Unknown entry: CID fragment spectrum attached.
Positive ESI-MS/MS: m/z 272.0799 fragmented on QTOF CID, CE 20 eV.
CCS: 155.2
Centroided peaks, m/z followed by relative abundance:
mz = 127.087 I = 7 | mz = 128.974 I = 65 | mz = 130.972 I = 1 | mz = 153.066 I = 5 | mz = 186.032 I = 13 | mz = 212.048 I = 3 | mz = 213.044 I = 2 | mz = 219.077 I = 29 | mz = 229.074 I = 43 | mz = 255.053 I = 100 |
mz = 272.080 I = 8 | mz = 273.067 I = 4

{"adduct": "[M+H]+", "neutral_mass": "271.0724", "fragments": "255.053 C11H12ClN2O3+; 229.074 C10H14ClN2O2+; 219.077 C11H11N2O3+; 186.032 C8H9ClNO2+; 153.066 C7H9N2O2+; 128.974 C5H2ClO2+; 127.087 C6H11N2O+", "formula": "C11H14ClN3O3", "groups": "amide, urea, furan, aryl chloride", "smiles": "NC(=O)N1CCCN(C(=O)c2ccc(Cl)o2)CC1"}
